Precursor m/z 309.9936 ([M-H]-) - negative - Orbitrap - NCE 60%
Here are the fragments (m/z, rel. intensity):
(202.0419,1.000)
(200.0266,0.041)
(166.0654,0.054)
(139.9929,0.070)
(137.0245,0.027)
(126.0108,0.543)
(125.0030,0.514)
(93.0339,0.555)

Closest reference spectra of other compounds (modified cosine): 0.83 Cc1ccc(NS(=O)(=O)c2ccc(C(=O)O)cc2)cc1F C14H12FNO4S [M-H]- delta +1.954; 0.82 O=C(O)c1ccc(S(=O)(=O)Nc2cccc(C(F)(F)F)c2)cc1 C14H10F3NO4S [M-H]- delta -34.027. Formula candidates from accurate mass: C13H3FN5O2P (+0.1 ppm), C10H8ClF2NO6 (+0.2 ppm), C16H7Cl2N3 (-2.7 ppm), C13H10ClNO4S (-3.3 ppm); 36 CHNOPSFCl formulas within 5 ppm. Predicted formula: C13H10ClNO4S. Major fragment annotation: 126.0108 C6H5ClN-, 93.0339 C6H5O-. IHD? 9. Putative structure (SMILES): O=C(O)c1ccc(S(=O)(=O)Nc2ccc(Cl)cc2)cc1.
